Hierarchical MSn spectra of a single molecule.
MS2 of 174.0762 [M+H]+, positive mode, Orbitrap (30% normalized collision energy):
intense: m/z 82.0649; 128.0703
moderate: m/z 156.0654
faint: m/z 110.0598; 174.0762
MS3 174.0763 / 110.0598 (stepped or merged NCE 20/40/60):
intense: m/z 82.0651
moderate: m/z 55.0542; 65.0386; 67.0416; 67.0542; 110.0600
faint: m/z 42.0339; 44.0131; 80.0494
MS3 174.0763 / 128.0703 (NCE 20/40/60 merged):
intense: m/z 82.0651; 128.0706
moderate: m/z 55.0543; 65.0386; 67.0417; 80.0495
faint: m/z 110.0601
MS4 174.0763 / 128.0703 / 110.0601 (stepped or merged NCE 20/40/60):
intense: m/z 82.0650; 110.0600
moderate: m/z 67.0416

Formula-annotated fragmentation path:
C7H12NO4+, minus CH4O3 gives C6H8NO+
C7H12NO4+, minus CH2O2 gives C6H10NO2+, minus H2O gives C6H8NO+
Question: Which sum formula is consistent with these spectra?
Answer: C7H11NO4
Question: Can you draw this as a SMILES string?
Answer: NC1(C(=O)O)CCC(C(=O)O)C1
Question: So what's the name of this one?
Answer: trans-ACPD
